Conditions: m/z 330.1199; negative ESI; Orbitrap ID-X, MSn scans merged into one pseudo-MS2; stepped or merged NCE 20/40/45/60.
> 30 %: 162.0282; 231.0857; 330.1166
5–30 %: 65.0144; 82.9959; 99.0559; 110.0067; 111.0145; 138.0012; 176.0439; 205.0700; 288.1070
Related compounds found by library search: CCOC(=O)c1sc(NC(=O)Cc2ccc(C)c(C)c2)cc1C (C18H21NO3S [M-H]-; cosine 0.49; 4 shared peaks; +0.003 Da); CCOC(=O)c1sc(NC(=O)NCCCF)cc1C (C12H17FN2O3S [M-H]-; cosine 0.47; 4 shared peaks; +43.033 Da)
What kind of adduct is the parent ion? [M-H]-
Neutral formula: C13H16F3N5O2
double_bond_equivalents: 7
Inferred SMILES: O=C(CNC(C)=O)N1CCN(c2cc(C(F)(F)F)ncn2)CC1
